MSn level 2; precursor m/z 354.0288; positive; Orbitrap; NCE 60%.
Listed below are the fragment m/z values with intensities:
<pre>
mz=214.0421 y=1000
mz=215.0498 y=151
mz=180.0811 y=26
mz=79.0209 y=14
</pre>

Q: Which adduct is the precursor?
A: [M+H]+
Q: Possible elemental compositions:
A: C14H9ClFN3O5 (+0.1 ppm), C16H13Cl2NO4 (-1.8 ppm), C11H10ClF2N3O6 (-3.1 ppm), C7H12Cl2F3N7S (+3.2 ppm), C17H8ClN3O4 (+3.4 ppm); 60 CHNOPSFCl formulas within 5 ppm
Q: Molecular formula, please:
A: C16H13Cl2NO4
Q: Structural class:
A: Benzene and substituted derivatives / Halobenzenes
Q: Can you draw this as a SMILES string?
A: C(C(=O)OCC(=O)O)c1ccccc1Nc1c(Cl)cccc1Cl
Q: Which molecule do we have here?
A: Aceclofenac
